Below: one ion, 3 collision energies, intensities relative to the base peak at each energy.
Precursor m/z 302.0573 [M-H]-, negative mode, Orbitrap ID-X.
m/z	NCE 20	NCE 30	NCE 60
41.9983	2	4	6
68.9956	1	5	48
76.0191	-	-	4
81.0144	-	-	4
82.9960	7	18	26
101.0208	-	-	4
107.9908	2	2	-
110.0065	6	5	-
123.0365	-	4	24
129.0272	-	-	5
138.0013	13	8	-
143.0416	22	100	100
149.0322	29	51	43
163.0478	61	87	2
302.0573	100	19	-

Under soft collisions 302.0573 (C12H11F3N3OS-) leads; under hard collisions 143.0416 (C6H5F2N2-) leads.
Fragments: 163.0478 C6H6F3N2-; 149.0322 C5H4F3N2-; 143.0416 C6H5F2N2-; 138.0013 C6H4NOS-; 123.0365 C6H4FN2-; 82.9960 C4H3S-; 68.9956 CF3-
Formula: C12H12F3N3OS
Smiles: Cc1cc(C(F)(F)F)nn1CC(=O)NCc1cccs1
